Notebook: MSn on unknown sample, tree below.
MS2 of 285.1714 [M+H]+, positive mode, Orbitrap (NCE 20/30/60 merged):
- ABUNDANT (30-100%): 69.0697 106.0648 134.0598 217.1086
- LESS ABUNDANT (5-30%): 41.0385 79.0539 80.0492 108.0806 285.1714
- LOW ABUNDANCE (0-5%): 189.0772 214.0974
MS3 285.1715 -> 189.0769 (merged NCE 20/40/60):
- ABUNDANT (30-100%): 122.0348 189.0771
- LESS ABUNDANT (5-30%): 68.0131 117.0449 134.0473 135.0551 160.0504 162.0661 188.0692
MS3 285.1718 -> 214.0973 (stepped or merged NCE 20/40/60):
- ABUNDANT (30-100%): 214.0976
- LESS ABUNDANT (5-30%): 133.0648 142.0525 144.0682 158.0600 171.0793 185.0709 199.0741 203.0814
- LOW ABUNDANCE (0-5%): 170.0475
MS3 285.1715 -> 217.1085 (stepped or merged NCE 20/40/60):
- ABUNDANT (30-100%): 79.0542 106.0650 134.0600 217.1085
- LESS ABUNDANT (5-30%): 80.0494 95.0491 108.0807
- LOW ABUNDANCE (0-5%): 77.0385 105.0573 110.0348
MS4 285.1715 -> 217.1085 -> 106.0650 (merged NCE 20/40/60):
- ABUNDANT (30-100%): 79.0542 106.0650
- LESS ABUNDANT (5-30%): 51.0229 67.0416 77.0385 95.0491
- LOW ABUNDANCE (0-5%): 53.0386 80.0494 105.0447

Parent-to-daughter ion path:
C16H21N4O+ -(C7H12)-> C9H9N4O+
C16H21N4O+ -(C4H9N)-> C12H12N3O+
C16H21N4O+ -(C5H8)-> C11H13N4O+ -(C4H5N3O)-> C7H8N+
Chemical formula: C16H20N4O. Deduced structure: CC(C1CC1)n1cc(NC(=O)c2cc[nH]c2C2CC2)cn1.
